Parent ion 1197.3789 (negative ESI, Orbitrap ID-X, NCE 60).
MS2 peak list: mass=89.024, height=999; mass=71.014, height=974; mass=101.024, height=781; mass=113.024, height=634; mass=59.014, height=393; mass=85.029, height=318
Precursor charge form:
[M+HCOO]-
Which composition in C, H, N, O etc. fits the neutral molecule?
C42H72O36
Which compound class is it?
Organooxygen compounds
SMILES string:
OCC1OC(OC2(COC3(COC4(COC5(COC6(COC7(CO)OC(CO)C(O)C7O)OC(CO)C(O)C6O)OC(CO)C(O)C5O)OC(CO)C(O)C4O)OC(CO)C(O)C3O)OC(CO)C(O)C2O)C(O)C(O)C1O
What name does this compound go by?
1-Kestoheptaose
